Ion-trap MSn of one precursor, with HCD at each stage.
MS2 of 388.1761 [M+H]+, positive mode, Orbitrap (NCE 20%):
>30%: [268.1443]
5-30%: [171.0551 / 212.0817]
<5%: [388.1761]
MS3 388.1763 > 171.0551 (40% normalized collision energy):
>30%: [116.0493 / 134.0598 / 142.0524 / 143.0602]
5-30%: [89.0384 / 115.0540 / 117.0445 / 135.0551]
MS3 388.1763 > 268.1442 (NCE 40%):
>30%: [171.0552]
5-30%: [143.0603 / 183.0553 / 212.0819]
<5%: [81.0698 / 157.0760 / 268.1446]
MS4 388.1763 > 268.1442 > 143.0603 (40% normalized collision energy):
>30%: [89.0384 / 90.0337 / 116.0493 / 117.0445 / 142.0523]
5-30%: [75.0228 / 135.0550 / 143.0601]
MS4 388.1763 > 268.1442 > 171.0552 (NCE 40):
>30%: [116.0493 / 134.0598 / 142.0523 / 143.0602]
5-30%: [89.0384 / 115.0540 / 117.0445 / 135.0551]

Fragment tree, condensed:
C22H22N5O2+ -(C12H15N3O)-> C10H7N2O+
C22H22N5O2+ -(C6H4N2O)-> C16H18N3O+ -(C7H11NO)-> C9H7N2+
C22H22N5O2+ -(C6H4N2O)-> C16H18N3O+ -(C6H11N)-> C10H7N2O+
Formula	C22H21N5O2
Smiles	N#Cc1ccnc(OCC2CCCN(C(=O)c3cccc(-n4cccn4)c3)C2)c1
